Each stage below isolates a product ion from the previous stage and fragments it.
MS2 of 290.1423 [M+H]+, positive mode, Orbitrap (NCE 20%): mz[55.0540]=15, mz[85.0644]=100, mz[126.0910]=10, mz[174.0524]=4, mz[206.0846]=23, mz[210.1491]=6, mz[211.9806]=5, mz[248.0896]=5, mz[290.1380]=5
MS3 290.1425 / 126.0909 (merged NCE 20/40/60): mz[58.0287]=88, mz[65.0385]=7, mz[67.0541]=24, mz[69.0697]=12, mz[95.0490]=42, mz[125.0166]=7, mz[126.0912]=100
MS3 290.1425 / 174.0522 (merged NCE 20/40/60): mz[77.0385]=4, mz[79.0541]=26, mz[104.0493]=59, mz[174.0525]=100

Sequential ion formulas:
C13H24NO4S+, minus C6H12O3S gives C7H12NO+
Formula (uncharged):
C13H23NO4S
2D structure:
COC1CC(N(C)C(=O)C2(S(C)(=O)=O)CCCC2)C1
